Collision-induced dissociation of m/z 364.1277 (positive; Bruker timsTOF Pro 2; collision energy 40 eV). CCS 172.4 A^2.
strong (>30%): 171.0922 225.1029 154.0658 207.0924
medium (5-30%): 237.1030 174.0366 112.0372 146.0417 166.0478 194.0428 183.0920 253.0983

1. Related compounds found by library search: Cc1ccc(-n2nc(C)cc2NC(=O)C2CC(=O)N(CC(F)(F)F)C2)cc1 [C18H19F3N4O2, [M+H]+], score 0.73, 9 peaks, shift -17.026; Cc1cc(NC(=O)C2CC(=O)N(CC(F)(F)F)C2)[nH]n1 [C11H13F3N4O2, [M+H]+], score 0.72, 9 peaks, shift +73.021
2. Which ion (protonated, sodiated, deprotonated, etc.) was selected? [M+H]+
3. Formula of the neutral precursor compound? C18H16F3N3O2
4. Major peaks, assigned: 174.0366 C7H6F2NO2+, 171.0922 C11H11N2+, 166.0478 C6H7F3NO+, 146.0417 C6H6F2NO+, 112.0372 C3H5F3N+
5. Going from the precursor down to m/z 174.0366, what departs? C11H11FN2
6. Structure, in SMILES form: O=C(Nc1ncccc1-c1ccccc1)C1CC(=O)N(CC(F)(F)F)C1
